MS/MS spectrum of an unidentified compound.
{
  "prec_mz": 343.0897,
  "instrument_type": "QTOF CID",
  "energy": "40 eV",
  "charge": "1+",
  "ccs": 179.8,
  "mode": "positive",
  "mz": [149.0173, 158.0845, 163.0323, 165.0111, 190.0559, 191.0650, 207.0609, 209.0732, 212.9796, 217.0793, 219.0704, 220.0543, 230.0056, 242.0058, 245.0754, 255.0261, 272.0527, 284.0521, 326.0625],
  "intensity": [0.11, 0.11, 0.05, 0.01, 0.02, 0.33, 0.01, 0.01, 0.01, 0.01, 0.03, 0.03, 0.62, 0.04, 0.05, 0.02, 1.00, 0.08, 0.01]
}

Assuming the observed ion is [M+H]+, M is 343.0897 - 1.0073 = 342.0824 Da.
formula_candidates=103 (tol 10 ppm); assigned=C13H18N4O3S2; error=+1.1 ppm; rdbe=7
Given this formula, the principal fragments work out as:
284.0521 C11H14N3O2S2+, loss of C2H5NO
272.0527 C10H14N3O2S2+, loss of C3H5NO
245.0754 C13H13N2OS+, loss of H6N2O2S
242.0058 C8H8N3O2S2+, loss of C5H11NO
230.0056 C7H8N3O2S2+, loss of C6H11NO
191.0650 C10H11N2S+, loss of C3H8N2O3S
158.0845 C10H10N2+, loss of C3H9N2O3S2
Fragment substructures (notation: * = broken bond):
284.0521 *CSc1nc2cc(S(N)(=O)=O)ccc2n1CCC
272.0527 *Sc1nc2cc(S(N)(=O)=O)ccc2n1CCC
245.0754 *C(=O)CCSc1nc2cc(*)ccc2n1CCC
230.0056 *Sc1nc2cc(S(N)(=O)=O)ccc2n1*
Everything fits CCCn1c(SCCC(N)=O)nc2cc(S(N)(=O)=O)ccc21, a C13H18N4O3S2 molecule.
